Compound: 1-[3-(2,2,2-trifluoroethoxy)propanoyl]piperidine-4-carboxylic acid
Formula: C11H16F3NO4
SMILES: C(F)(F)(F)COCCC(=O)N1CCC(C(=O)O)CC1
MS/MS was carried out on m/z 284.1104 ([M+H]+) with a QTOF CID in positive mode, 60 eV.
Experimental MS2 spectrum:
#m/z (Th)  Intensity  ion
65.039  10  C5H5+
67.041  8  C4H5N+
67.055  40  C5H7+
68.050  6  C4H6N+
69.033  4  C4H5O+
77.039  12  C6H5+
80.049  6  C5H6N+
82.066  39  C5H8N+
83.010  48  C2H2F3+
84.043  4  C4H6NO+
84.081  100  C5H10N+
92.051  5
93.058  6
94.065  28  C6H8N+
95.050  4  C6H7O+
110.061  10
112.076  35  C6H10NO+
113.022  70  C3H4F3O+
130.087  3  C6H12NO2+
156.102  9  C8H14NO2+
Ion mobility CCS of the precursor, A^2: 158.0
